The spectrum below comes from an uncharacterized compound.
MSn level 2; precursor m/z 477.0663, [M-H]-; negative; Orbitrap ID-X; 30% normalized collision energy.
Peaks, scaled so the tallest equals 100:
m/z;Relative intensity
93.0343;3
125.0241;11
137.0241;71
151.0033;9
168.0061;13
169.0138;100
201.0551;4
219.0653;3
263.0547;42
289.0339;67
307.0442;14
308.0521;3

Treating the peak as [M-H]- leaves a neutral of 477.0663 + 1.0073 = 478.0736 Da.
Accurate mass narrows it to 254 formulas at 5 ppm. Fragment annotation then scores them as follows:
C20H13F3N4O7 -0.1 ppm, 100%
C15H19N4O12P -0.3 ppm, 100%
C18H10N10O7 +0.4 ppm, 100%
C22H19FO9S +0.4 ppm, 100%
C21H18O13 -2.4 ppm, 100%
Tied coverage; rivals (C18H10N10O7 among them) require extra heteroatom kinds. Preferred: C21H18O13, -2.4 ppm, RDBE 13.
Subformula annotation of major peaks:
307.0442 C14H11O8-, loss of C7H6O5
289.0339 C14H9O7-, loss of C7H8O6
263.0547 C13H11O6-, loss of C8H6O7
169.0138 C7H5O5-, loss of C14H12O8; gallate
168.0061 C7H4O5-, loss of C14H13O8
151.0033 C7H3O4-, loss of C14H14O9
137.0241 C7H5O3-, loss of C14H12O10
125.0241 C6H5O3-, loss of C15H12O10
NPClassifier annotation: Shikimates and Phenylpropanoids / Phenolic acids (C6-C1)
Assigned: 3,5-Di-O-galloylshikimic acid / C21H18O13 / C1(C(=O)O)=CC(OC(=O)c2cc(O)c(O)c(O)c2)C(O)C(OC(=O)c2cc(O)c(O)c(O)c2)C1
